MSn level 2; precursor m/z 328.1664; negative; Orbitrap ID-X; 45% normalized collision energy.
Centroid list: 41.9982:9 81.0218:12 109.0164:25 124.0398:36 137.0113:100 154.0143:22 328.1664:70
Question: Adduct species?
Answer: [M-H]-
Question: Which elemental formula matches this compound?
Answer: C18H23N3O3
Question: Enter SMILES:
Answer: COc1cc(=O)[nH]cc1C(=O)N1CCCCCC1c1cccn1C
